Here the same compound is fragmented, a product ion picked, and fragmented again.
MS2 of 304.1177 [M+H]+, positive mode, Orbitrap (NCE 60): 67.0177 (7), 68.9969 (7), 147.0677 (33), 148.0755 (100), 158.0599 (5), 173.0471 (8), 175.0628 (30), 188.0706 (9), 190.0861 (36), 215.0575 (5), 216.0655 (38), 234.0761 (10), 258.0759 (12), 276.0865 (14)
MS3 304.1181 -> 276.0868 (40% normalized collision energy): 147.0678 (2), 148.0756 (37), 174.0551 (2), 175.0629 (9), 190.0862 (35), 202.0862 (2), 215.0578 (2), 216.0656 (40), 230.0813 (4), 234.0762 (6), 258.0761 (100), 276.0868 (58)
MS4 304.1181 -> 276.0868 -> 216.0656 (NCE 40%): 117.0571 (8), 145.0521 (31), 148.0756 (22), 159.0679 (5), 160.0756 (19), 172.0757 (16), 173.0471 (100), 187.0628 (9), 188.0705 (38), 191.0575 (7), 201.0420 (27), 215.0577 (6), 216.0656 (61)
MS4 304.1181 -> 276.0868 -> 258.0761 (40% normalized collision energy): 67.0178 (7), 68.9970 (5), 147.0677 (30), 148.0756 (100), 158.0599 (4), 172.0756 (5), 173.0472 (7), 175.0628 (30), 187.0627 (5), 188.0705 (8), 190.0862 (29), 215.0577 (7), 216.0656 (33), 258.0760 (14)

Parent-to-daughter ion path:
C16H18NO5+ -(C2H4)-> C14H14NO5+ -(C2H4O2)-> C12H10NO3+
C16H18NO5+ -(C2H4)-> C14H14NO5+ -(H2O)-> C14H12NO4+
Based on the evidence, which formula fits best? C16H17NO5
Connectivity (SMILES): COc1ccc(-n2c(C)c(C(=O)OCC)c(O)cc2=O)cc1
